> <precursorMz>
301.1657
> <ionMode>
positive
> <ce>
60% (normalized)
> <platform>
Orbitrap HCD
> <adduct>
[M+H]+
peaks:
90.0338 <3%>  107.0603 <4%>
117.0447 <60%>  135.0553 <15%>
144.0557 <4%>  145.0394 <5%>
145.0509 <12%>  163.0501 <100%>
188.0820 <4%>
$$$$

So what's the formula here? C16H20N4O2. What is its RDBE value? 9. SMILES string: CC(C)CC1C(=O)NCCN1C(=O)c1cc2cnccc2[nH]1.
